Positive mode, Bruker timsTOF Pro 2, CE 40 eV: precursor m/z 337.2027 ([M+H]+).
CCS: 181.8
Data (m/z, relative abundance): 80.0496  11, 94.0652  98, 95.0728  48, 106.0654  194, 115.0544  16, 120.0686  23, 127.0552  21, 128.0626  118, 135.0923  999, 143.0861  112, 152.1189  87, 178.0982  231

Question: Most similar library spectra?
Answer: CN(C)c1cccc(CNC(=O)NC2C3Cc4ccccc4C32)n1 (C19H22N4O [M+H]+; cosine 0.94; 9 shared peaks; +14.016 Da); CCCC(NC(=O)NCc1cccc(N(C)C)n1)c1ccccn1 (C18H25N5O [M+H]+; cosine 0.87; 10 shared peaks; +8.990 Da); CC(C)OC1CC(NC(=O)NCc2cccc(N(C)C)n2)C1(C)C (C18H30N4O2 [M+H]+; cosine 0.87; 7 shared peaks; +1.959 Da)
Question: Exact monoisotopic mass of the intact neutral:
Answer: 336.1950
Question: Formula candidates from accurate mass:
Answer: C20H24N4O (+1.2 ppm), C16H32O5S (-4.8 ppm), C17H34ClO2P (-9.1 ppm), C18H34Cl2O (-9.7 ppm); 27 CHNOPSFCl formulas within 10 ppm
Question: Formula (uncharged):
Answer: C20H24N4O
Question: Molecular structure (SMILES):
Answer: CN(C)c1cccc(CNC(=O)NCC2C3Cc4ccccc4C23)n1
